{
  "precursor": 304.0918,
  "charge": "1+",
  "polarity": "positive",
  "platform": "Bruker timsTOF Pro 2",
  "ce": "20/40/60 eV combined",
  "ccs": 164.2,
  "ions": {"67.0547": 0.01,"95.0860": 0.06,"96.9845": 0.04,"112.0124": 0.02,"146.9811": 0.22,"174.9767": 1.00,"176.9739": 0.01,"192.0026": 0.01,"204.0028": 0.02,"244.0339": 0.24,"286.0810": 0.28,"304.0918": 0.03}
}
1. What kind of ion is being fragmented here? [M+H]+
2. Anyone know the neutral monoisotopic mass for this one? 303.0838
3. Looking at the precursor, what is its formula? C14H17ClF2NO2+
4. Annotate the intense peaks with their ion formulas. 286.0810 C14H15ClF2NO+, 244.0339 C11H9ClF2NO+, 174.9767 C7H2ClF2O+, 146.9811 C6H2ClF2+, 95.0860 C7H11+
5. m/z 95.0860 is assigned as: C7H11+
6. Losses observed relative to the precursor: H2O (water) to 286.0810
7. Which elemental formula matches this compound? C14H16ClF2NO2
8. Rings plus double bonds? 6
9. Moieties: amide; alcohol; benzene ring; pyrrolidine; aryl fluoride; aryl chloride
10. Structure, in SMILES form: CC(O)CC1CCCN1C(=O)c1cc(F)c(Cl)cc1F
